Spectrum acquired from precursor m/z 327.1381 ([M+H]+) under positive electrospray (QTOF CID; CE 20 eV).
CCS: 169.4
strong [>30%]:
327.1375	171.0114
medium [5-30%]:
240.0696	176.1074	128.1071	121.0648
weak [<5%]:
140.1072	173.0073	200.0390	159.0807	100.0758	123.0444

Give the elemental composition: C15H22N2O4S. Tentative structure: C1CN(C2(C)CN(S(=O)(=O)c3ccccc3OC)C2)CCO1.
